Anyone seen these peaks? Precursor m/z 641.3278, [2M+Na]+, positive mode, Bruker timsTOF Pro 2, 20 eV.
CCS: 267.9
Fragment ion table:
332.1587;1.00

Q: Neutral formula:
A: C15H23N3O4
Q: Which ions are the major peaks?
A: 332.1587 C15H23N3NaO4+
